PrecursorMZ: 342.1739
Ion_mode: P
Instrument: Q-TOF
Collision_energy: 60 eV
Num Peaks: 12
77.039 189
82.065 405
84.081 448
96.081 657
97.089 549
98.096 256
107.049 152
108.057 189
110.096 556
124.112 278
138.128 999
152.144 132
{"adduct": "[M+H]+", "precursor_ion": "C17H28NO4S+", "diagnostic_ions": "84.081 = tetrahydropyridinium (piperidine type); 77.039 = phenyl", "formula": "C17H27NO4S", "rdbe": "5", "smiles": "CCC(O)C1CCCCN1CCS(=O)(=O)c1cccc(OC)c1", "name": "1-{1-[2-(3-methoxybenzenesulfonyl)ethyl]piperidin-2-yl}propan-1-ol"}
